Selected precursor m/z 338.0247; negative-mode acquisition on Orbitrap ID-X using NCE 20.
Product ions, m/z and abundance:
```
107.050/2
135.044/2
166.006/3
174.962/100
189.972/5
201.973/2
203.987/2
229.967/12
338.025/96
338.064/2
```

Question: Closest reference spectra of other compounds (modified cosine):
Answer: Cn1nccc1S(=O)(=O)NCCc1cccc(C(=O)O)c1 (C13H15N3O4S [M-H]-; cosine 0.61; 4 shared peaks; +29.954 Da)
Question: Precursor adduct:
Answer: [M-H]-
Question: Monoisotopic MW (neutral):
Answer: 339.0332
Question: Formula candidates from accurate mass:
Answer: C19H6ClN5 (+2.4 ppm), C11H7ClF5N5 (+2.8 ppm), C15H14ClNO4S (-3.6 ppm); 54 CHNOPSFCl formulas within 5 ppm
Question: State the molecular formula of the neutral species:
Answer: C15H14ClNO4S
Question: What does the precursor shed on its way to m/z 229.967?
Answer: C7H8O
Question: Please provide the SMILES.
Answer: c1(Cl)ccc(S(=O)(=O)NCC(=O)OCc2ccccc2)cc1
Question: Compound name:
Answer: benzyl {[(4-chlorophenyl)sulfonyl]amino}acetate
